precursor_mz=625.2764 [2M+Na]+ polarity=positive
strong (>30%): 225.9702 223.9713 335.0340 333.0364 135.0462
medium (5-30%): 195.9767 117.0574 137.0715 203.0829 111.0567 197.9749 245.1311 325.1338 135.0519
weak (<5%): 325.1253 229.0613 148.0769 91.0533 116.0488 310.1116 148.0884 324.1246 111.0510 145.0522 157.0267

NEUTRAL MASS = 301.1426
FORMULA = C16H19N3O3
PRECURSOR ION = C32H38N6NaO6+
FRAGMENTS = 229.0613 C12H9N2O3+; 137.0715 C7H9N2O+; 117.0574 C8H7N+
RDBE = 9
GROUPS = carboxylic acid, amide, benzene ring, pyrazole
SMILES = CC(C)n1ccc(C(=O)N(C)Cc2ccc(C(=O)O)cc2)n1
INSTRUMENT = Bruker timsTOF Pro 2
COLLISION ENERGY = 60 eV
CCS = 241.3
